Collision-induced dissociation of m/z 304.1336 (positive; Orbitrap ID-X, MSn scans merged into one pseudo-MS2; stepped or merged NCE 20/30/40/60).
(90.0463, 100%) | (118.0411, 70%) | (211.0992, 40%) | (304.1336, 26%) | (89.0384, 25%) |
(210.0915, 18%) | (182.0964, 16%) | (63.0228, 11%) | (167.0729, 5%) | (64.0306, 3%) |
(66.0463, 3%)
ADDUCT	[M+H]+
NEUTRAL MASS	303.1259
CANDIDATE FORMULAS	C20H17NO2 (+1.3 ppm), C8H20F2N5O3P (-2.8 ppm), C9H20ClF2N5O2 (-3.4 ppm), C10H23F2N3OS2 (+4.2 ppm), C11H23ClFNO5 (+4.8 ppm); 18 CHNOPSFCl formulas within 5 ppm
FORMULA	C20H17NO2
SMILES	O=C(Nc1ccccc1)c1ccc(COc2ccccc2)cc1
